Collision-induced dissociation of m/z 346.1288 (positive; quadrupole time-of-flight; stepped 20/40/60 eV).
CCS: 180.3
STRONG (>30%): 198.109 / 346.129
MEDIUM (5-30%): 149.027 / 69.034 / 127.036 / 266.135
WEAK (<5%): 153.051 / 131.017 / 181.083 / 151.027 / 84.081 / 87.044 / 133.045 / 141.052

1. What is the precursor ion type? [M+H]+
2. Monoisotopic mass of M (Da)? 345.1210
3. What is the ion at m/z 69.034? C4H5O+
4. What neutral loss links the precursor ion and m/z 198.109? C5H8O3S
5. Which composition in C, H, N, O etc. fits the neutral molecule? C16H21F2NO3S
6. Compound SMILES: CC(CS(C)(=O)=O)C(=O)N1CCC(c2ccc(F)c(F)c2)CC1
